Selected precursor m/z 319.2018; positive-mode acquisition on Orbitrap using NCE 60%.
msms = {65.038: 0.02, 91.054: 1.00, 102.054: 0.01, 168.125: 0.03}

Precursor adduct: [M+H]+
Which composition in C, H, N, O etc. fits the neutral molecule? C18H26N2O3
SMILES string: O=C(COCc1ccccc1)N1CCCN(C2CCOC2)CC1
